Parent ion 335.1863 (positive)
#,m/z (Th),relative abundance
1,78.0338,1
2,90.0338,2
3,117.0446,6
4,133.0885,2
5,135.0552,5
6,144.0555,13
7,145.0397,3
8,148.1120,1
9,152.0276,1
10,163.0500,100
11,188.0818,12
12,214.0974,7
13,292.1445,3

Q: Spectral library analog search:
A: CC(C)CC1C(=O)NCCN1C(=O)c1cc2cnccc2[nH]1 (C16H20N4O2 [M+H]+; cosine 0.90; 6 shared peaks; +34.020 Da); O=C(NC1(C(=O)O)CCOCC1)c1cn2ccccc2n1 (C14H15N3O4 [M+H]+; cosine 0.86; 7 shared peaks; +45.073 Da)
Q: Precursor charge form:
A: [M+H]+
Q: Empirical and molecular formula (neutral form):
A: C20H22N4O
Q: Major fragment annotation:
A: 292.1445 C18H18N3O+, 214.0974 C12H12N3O+, 188.0818 C10H10N3O+, 145.0397 C8H5N2O+, 144.0555 C8H6N3+, 117.0446 C7H5N2+
Q: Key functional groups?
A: amide, aniline nitrogen, benzene ring, pyridine, piperazine, imidazole
Q: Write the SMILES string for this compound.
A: c1cccc2nc(C(=O)N3CCN(c4cc(C)ccc4C)CC3)cn12
Q: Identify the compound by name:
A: 1-(2,5-DIMETHYLPHENYL)-4-{IMIDAZO[1,2-A]PYRIDINE-2-CARBONYL}PIPERAZINE
Q: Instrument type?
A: Orbitrap ID-X
Q: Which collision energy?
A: 60% (normalized)
